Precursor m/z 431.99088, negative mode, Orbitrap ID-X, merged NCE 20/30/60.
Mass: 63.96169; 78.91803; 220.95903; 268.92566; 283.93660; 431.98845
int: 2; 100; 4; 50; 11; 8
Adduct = [M-H]-
Formula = C19H16BrNO4S
Smiles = O=C(O)C(Cc1ccccc1)NS(=O)(=O)c1ccc(Br)c2ccccc12
